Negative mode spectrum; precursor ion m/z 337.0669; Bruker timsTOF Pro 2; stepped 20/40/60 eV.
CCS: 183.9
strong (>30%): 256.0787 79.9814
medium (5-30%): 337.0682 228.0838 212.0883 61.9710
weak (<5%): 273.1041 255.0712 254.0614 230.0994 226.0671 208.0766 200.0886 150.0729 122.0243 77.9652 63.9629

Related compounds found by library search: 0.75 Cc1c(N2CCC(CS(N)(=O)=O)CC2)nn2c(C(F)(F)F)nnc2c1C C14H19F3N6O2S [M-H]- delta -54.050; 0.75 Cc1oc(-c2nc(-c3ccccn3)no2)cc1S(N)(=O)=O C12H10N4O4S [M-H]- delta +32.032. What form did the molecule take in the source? [M-H]-. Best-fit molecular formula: C15H15FN2O4S. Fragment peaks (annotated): 256.0787 C15H11FNO2-, 228.0838 C14H11FNO-, 212.0883 C14H11FN-, 79.9814 H2NO2S-, 61.9710 NOS-. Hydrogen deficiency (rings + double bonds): 9. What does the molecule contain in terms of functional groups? amide; sulfonamide; benzene ring; furan; aryl fluoride. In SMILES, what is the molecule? Cc1oc(S(N)(=O)=O)cc1C(=O)Nc1ccc(C2CC2)c(F)c1.
